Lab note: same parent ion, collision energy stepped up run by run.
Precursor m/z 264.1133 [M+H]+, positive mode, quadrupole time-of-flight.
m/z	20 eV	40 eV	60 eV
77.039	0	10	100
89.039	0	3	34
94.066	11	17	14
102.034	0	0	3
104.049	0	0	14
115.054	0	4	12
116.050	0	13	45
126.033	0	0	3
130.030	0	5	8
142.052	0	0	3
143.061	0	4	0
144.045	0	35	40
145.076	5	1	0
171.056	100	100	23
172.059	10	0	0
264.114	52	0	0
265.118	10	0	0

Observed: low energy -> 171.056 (C10H7N2O+) base peak; high energy -> 77.039 (C6H5+) base peak.
Assigned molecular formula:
C16H13N3O
Compound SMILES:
O=C(Nc1ccccc1)c1c[nH]nc1-c1ccccc1
